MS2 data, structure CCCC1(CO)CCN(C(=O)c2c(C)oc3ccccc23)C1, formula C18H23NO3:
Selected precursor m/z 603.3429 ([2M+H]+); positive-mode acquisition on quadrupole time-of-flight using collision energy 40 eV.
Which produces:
DOMINANT (> 30 %)	159.045 [C10H7O2+], 302.175 [C18H24NO3+]
INTERMEDIATE (5–30 %)	126.128 [C8H16N+]
MINOR (≤ 5 %)	103.054 [C8H7+], 144.139 [C8H18NO+]
Ion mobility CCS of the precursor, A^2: 246.1
